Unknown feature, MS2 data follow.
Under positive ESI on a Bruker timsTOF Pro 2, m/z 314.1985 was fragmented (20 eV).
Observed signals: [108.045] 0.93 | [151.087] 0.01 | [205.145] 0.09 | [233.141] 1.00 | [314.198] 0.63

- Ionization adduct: [M+H]+
- From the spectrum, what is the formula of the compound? C17H23N5O
- Structure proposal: Cn1cccc1C(=O)N1CCN(c2cc(C3(C)CC3)n[nH]2)CC1
